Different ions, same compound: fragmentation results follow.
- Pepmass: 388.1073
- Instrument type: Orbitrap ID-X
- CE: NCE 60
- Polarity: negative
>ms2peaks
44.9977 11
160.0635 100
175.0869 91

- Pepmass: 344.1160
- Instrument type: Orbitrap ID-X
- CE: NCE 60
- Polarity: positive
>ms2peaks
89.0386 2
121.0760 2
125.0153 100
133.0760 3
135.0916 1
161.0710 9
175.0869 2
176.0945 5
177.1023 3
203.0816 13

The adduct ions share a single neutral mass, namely 343.1091 from 388.1073 as [M+HCOO]-, 343.1087 from 344.1160 as [M+H]+.
Which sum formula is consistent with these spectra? C18H18ClN3O2
Fragment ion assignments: from the [M+H]+ precursor, 203.0816 C11H11N2O2+, 177.1023 C10H13N2O+, 161.0710 C9H9N2O+, 133.0760 C8H9N2+, 125.0153 C7H6Cl+
Give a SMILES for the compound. CN1C(=O)CCc2cc(NC(=O)NCc3ccc(Cl)cc3)ccc21
